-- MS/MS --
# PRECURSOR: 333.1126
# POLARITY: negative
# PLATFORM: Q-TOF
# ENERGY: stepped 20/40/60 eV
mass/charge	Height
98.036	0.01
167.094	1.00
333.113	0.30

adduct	[M-H]-
neutral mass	334.1197
formula	C16H19ClN4O2
precursor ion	C16H18ClN4O2-
groups	amide, benzene ring, piperidine, aryl chloride
smiles	O=C(CCc1ccc(Cl)cc1)N1CCCC(c2nc(=O)[nH][nH]2)C1
name	5-{1-[3-(4-chlorophenyl)propanoyl]piperidin-3-yl}-2,3-dihydro-1H-1,2,4-triazol-3-one
